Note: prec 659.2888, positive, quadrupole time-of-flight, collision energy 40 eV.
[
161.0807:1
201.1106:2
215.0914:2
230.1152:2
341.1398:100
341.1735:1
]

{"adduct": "[2M+Na]+", "formula": "C16H19FN4O2", "smiles": "CCC(Oc1ccccc1F)C(=O)Nc1nnc2n1CCCC2"}
